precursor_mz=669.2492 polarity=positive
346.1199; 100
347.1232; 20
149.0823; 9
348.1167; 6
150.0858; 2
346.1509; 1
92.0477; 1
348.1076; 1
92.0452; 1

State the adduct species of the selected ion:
[2M+Na]+
Write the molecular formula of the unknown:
C15H21N3O3S
Precursor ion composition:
C30H42N6NaO6S2+
Please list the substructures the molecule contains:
amide, thioether, pyridine, pyrrolidine
Q: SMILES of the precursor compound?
CON(C)C(=O)c1cccnc1SC(C)C(=O)N1CCCC1
MS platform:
Bruker timsTOF Pro 2
Collision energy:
20/40/60 eV combined
CCS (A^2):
246.8
